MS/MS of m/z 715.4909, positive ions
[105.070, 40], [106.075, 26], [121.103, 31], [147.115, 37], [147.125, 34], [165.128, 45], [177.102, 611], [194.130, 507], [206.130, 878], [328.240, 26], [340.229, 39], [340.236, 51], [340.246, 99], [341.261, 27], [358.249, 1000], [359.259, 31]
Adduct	[2M+H]+
Formula	C21H31N3O2
Rdbe	8
Groups	amide, pyrazole
Smiles	O=C(c1cc(C2CCCCC2)n[nH]1)N1CC2(CCC2)C1C1CCOCC1
Instrument	Bruker timsTOF Pro 2
Collision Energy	40 eV
Ccs	286.2
